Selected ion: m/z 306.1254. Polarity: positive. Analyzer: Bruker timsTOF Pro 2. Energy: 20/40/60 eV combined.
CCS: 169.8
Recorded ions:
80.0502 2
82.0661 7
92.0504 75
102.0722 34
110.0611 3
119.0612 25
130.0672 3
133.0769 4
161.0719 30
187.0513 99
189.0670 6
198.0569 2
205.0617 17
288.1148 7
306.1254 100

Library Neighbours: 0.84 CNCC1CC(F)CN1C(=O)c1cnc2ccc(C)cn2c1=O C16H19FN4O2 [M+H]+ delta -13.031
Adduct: [M+H]+
Formula: C15H16FN3O3
Fragments: 288.1148 C15H15FN3O2+, 102.0722 C5H9FN+, 82.0661 C5H8N+
Neutral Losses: H2O (water) to 288.1148
Smiles: Cc1ccn2c(=O)c(C(=O)N3CC(F)CC3CO)cnc2c1
